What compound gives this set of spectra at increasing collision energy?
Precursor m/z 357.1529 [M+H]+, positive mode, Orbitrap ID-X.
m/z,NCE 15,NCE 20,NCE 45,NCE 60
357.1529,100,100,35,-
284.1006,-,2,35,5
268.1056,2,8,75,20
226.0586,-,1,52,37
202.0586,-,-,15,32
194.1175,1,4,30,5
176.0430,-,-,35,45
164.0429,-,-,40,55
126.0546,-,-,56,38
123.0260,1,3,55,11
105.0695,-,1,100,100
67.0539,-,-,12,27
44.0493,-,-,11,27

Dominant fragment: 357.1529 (C16H20F3N4O2+) at low energy, 105.0695 (C8H9+) at high energy.
FRAGMENTS: 284.1006 C13H13F3N3O+, 268.1056 C13H13F3N3+, 226.0586 C10H7F3N3+, 202.0586 C8H7F3N3+, 194.1175 C11H16NO2+, 176.0430 C6H5F3N3+, 164.0429 C5H5F3N3+, 126.0546 C6H8NO2+
FORMULA: C16H19F3N4O2
SMILES: FC(F)(F)c1ccnc(N2C3CCC2CC2(C3)CN(C)C(=O)CO2)n1
